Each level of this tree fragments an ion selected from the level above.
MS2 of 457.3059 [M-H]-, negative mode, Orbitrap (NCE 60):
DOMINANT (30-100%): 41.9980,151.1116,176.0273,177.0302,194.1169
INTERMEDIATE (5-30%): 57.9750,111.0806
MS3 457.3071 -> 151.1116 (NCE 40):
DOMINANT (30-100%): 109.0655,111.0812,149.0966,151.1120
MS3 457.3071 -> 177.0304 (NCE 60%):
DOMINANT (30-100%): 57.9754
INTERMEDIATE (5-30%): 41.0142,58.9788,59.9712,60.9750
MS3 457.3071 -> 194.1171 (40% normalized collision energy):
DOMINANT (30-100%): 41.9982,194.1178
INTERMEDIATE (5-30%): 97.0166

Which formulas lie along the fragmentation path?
C27H41N2O4- -(C16H25NO2)-> C11H16NO2-
{"formula": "C27H42N2O4", "smiles": "CC12CCC(C(=O)NCCCCCNC(=O)C34CCC(C)(C(=O)C3)C4(C)C)(CC1=O)C2(C)C"}
